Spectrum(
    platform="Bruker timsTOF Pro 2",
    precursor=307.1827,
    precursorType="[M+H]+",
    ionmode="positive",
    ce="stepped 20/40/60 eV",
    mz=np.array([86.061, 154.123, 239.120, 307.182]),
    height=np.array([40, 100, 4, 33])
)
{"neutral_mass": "306.1744", "formula": "C17H23FN2O2", "fragments": "239.120 C12H16FN2O2+, 154.123 C9H16NO+, 86.061 C4H8NO+", "rdbe": "7", "smiles": "Cc1cc(F)cc(NC(=O)C2COCCN2C2CCCC2)c1"}
